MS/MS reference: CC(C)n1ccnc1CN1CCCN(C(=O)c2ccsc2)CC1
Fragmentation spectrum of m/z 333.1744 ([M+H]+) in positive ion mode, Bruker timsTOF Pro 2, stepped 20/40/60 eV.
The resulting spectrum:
data = [(333.1747, 999, "C17H25N4OS+"), (223.0903, 127, "C11H15N2OS+"), (180.0480, 543, "C9H10NOS+"), (168.0480, 50, "C8H10NOS+"), (123.0920, 792, "C7H11N2+"), (110.9903, 394, "C5H3OS+"), (82.9956, 20, "C4H3S+"), (81.0452, 563, "C4H5N2+")]
